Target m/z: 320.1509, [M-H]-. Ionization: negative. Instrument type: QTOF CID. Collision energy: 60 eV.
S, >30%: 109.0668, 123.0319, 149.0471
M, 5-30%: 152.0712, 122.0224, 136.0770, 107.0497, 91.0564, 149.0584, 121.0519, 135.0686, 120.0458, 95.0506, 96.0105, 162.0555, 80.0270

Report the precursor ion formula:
C17H22NO5-
Which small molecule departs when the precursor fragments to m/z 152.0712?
C9H12O3
Which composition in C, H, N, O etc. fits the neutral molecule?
C17H23NO5
What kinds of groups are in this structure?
carboxylic acid, amide, furan
Which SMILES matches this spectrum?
CCCc1occc1C(=O)NC1CCOC2(C1)CC(C(=O)O)C2
